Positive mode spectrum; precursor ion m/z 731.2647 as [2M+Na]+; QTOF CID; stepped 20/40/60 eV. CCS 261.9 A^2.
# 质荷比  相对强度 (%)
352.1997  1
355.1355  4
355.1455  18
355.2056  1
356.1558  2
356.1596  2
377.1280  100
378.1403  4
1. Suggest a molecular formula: C20H19FN2O3
